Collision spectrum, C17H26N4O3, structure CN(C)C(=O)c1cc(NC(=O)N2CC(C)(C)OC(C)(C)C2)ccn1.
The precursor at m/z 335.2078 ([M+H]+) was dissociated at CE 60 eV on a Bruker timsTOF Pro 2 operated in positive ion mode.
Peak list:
strong (>30%): 119.0244 [C6H3N2O+]
medium (5-30%): 91.0295 [C5H3N2+] 137.0348 147.0192 [C7H3N2O2+]
weak (<5%): 73.0655 [C4H9O+] 76.0187 [C5H2N+] 93.0451 [C5H5N2+] 94.0292 [C5H4NO+] 126.1278 [C8H16N+]
CCS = 188.2
